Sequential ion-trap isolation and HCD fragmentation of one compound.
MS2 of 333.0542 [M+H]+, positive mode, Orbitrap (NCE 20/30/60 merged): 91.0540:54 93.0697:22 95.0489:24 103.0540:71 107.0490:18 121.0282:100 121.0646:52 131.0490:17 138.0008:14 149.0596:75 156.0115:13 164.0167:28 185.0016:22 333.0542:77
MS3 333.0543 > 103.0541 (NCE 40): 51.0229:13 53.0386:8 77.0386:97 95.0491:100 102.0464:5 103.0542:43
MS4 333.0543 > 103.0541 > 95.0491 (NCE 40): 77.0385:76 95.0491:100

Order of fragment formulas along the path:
C15H13N2O5S+ -(C7H6N2O5S)-> C8H7+
- Chemical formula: C15H12N2O5S
- Resolved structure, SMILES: O=c1c2sccc2n(CC2COc3ccccc3O2)c(=O)n1O
